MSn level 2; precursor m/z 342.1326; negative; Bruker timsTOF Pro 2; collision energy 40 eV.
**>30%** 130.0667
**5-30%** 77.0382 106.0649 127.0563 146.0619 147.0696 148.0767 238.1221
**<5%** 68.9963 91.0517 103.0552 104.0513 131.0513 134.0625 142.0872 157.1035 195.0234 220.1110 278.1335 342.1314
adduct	[M-H]-
formula	C17H20F3NO3
smiles	O=C(CCc1ccc(C(=O)O)cc1)NC1CCCCC1C(F)(F)F
